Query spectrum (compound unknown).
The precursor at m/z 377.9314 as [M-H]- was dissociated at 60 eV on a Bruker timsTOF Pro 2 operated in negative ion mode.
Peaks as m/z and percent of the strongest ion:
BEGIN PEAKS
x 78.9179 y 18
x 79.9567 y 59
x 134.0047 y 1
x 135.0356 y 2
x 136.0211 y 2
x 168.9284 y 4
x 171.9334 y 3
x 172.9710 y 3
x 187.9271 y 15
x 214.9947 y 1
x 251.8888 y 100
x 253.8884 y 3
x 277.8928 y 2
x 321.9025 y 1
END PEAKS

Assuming [M-H]-, subtracting the adduct gives 377.9314 + 1.0073 = 378.9387 Da for the neutral.
Allowing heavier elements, C9H7BrFN5O4S fits at +0.2 ppm (RDBE 8).
My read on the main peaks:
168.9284 C6H2BrO-, loss of C3H4FN5O3S
79.9567 O3S-, loss of C9H6BrFN5O
78.9179 Br-, loss of C9H6FN5O4S; bromide
These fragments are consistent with 5-bromo-2-fluoro-3-[(2-methyl-2H-1,2,3,4-tetrazol-5-yl)sulfamoyl]benzoic acid, C9H7BrFN5O4S (Cn1nnc(NS(=O)(=O)c2cc(Br)cc(C(=O)O)c2F)n1).
